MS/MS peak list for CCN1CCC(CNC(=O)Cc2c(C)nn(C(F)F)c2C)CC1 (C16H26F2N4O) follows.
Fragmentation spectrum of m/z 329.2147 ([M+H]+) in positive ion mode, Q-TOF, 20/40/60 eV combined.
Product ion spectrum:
mz = [329.216, 309.209, 289.203, 159.073, 153.139, 141.083, 137.072, 136.113, 126.128, 124.112, 123.093, 122.097, 109.077, 108.082, 98.097, 96.081, 94.066, 82.066, 72.082];
height = [100, 16, 24, 21, 4, 6, 2, 10, 31, 13, 7, 6, 28, 3, 3, 5, 5, 4, 2];
ann = ["C16H27F2N4O+", "C16H26FN4O+", "C16H25N4O+", "C7H9F2N2+", "C9H17N2+", "C7H10FN2+", "C7H9N2O+", "", "C8H16N+", "C8H14N+", "", "C8H12N+", "", "", "C6H12N+", "C6H10N+", "", "C5H8N+", "C4H10N+"]
CCS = 176.5
